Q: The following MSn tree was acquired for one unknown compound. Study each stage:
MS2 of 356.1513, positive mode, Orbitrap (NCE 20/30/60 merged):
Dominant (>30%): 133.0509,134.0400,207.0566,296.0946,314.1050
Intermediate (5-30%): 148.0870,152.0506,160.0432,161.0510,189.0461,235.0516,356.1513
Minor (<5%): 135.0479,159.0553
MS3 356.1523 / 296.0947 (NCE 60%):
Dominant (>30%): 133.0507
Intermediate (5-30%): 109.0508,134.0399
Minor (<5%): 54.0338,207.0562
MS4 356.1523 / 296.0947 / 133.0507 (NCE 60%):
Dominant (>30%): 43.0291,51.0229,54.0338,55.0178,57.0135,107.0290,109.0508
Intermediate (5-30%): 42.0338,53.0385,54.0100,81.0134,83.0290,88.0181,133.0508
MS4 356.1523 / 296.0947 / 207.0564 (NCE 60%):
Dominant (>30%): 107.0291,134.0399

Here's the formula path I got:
C18H19FN5O2+, minus C3H8O gives C15H11FN5O+
What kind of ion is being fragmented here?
[M+H]+
Molecular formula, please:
C18H18FN5O2
Give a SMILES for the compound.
CC(C)N(C(=O)c1nn(-c2ccc(F)cc2)ccc1=O)c1cnn(C)c1
